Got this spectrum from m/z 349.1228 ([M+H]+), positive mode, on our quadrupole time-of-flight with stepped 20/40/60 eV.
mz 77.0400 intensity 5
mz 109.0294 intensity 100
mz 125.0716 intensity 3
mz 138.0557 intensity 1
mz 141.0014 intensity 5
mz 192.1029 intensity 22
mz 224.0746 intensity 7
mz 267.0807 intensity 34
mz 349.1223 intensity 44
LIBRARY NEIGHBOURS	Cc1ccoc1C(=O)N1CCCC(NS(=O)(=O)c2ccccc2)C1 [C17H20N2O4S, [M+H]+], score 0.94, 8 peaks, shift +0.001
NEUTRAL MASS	348.1144
FORMULA	C17H20N2O4S
FRAGMENTS	267.0807 C12H15N2O3S+, 224.0746 C11H14NO2S+, 192.1029 C11H14NO2+, 141.0014 C6H5O2S+, 109.0294 C6H5O2+, 77.0400 C6H5+
SMILES	Cc1ccc(C(=O)N2CCCC(NS(=O)(=O)c3ccccc3)C2)o1
